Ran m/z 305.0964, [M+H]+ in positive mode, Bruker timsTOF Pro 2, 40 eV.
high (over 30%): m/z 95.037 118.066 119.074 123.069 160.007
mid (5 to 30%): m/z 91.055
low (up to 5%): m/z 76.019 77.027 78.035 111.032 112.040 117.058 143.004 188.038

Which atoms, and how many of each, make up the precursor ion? C15H17N2O3S+. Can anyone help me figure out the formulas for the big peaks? 160.007 C5H6NO3S+, 123.069 C7H9NO+, 119.074 C8H9N+, 118.066 C8H8N+, 95.037 C5H5NO+, 91.055 C7H7+, 78.035 C5H4N+, 77.027 C5H3N+. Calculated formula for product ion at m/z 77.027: C5H3N+. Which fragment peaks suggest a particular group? 91.055 = benzyl/tropylium. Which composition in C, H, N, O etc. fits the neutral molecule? C15H16N2O3S. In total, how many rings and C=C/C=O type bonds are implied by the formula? 9. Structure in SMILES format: CCOc1ccc(S(=O)(=O)N2CCc3ccccc32)cn1.
